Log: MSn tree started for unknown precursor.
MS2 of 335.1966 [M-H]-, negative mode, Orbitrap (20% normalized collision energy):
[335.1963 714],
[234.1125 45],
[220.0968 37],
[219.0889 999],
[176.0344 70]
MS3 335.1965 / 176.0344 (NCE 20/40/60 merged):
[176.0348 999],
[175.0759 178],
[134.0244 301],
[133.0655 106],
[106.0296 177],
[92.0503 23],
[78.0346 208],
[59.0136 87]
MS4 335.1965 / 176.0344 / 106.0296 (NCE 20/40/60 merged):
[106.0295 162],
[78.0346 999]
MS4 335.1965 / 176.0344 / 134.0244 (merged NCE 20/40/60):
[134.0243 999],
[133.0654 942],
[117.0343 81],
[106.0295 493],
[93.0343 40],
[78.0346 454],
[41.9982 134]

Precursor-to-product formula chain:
C18H27N2O4-, minus C9H21NO gives C9H6NO3-, minus C2H2O gives C7H4NO2-
formula: C18H28N2O4
smiles: CCCC(=O)Nc1ccc(OCC(O)CNC(C)C)c(C(C)=O)c1
name: acebutolol
